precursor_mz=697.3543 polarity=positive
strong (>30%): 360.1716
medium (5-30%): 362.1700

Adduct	[2M+Na]+
Formula	C17H27N3O2S
Precursor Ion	C34H54N6NaO4S2+
Rdbe	6
Instrument	Bruker timsTOF Pro 2
Collision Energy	20/40/60 eV combined
Ccs	262.1
